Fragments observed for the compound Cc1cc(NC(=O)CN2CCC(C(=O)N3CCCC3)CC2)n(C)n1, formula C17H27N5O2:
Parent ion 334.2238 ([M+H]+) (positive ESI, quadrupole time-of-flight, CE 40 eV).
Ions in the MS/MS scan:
abundant, 30-100%: 195.1498 [C11H19N2O+] 96.0812 [C6H10N+]
less abundant, 5-30%: 126.0919 [C7H12NO+] 124.0763 [C7H10NO+] 166.1233 [C10H16NO+] 152.1073 [C9H14NO+] 263.1511 [C13H19N4O2+] 84.0808 [C5H10N+]
low abundance, 0-5%: 235.1565 [C12H19N4O+] 124.0877 [C6H10N3+]
Collision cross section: 188.4
